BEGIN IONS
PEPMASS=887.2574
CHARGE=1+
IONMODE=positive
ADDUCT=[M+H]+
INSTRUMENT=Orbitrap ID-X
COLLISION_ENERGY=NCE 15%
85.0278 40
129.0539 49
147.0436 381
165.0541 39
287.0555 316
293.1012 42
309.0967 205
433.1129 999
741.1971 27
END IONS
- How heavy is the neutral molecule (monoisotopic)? 886.2532
- What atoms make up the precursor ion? C42H47O21+
- Peak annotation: 433.1129 C21H21O10+, 165.0541 C9H9O3+, 147.0436 C9H7O2+, 129.0539 C6H9O3+, 85.0278 C4H5O2+
- Neutral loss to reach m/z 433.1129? C21H26O11
- Which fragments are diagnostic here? 147.0436 = coumaroyl acylium
- Elemental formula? C42H46O21
- To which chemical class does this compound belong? Flavonoid glycosides
- Where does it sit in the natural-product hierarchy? Shikimates and Phenylpropanoids / Flavonoids / Flavonols
- Please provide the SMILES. CC1OC(OCC2OC(Oc3c(-c4ccc(O)cc4)oc4cc(OC5OC(C)C(O)C(O)C5O)cc(O)c4c3=O)C(O)C(O)C2OC(=O)C=Cc2ccc(O)cc2)C(O)C(O)C1O
- In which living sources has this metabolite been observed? Eustoma exaltatum
